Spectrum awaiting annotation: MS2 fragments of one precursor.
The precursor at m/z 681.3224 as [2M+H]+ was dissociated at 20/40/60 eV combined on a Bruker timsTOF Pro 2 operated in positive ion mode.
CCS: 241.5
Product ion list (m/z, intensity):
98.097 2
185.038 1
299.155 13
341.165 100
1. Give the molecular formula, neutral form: C15H24N4O3S
2. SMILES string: CC(=O)N1CCC(CNS(=O)(=O)c2cn3c(n2)CCCC3)CC1
